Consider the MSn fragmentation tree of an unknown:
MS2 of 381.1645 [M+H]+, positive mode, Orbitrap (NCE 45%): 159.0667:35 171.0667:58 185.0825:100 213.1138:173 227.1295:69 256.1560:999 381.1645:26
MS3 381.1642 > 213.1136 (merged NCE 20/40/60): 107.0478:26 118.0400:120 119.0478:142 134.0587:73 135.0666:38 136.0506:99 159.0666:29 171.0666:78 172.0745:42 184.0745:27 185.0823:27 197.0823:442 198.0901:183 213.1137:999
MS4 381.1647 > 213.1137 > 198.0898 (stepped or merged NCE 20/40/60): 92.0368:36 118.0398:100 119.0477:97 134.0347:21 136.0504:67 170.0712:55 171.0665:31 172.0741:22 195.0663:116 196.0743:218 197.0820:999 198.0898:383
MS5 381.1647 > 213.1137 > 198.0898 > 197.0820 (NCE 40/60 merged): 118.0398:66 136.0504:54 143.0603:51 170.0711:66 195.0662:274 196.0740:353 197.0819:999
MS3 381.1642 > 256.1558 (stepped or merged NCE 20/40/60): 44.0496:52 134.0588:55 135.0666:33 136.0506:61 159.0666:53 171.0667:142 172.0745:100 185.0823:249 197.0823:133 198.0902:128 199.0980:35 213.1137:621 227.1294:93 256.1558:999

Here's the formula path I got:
C17H20F3N6O+ -(C5H7F3N2O)-> C12H13N4+ -(CH3)-> C11H10N4+ -(H)-> C11H9N4+
C17H20F3N6O+ -(C3H2F3NO)-> C14H18N5+
- From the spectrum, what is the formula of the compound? C17H19F3N6O
- Translate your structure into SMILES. C(=O)(NCC(F)(F)F)N1CC(CC)C(c2cnc3cnc4[nH]ccc4n23)C1
- So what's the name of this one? Upadacitinib
